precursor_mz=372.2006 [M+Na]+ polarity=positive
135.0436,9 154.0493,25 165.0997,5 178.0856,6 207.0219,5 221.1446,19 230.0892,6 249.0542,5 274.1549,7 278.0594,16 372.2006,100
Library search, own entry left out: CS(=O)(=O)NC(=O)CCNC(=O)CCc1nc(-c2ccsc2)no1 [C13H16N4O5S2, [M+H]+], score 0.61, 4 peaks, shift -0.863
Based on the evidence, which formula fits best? C17H27N5O3
Fragment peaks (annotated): 274.1549 C15H20N3O2+, 230.0892 C10H13N3NaO2+, 165.0997 C7H14N2NaO+
Candidate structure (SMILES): CCc1n[nH]c(=O)c(CNC(=O)N2CCCN(C(C)=O)CC2)c1CC
Which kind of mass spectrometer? Orbitrap ID-X
Which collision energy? 20% (normalized)
